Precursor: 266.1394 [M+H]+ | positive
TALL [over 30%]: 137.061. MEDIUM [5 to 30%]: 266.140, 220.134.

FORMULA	C14H19NO4
FRAGMENTS	220.134 C13H18NO2+, 137.061 C8H9O2+
RDBE	6
SMILES	CCc1cc(C)c(C(=O)N2CCC(C)(C(=O)O)C2)o1
INSTRUMENT	Bruker timsTOF Pro 2
COLLISION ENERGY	20 eV
CCS	161.1
